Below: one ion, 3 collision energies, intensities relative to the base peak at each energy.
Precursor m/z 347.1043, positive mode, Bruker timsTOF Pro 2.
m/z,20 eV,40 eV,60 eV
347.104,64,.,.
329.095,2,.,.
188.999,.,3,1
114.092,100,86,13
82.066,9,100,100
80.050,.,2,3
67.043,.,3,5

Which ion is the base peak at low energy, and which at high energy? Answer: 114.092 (C6H12NO+) and 82.066 (C5H8N+), respectively.
adduct: [M+H]+
fragments: 114.092 C6H12NO+; 82.066 C5H8N+
formula: C14H20Cl2N4O2
smiles: COC1CC(C(=O)NCCNc2ncc(Cl)cc2Cl)N(C)C1
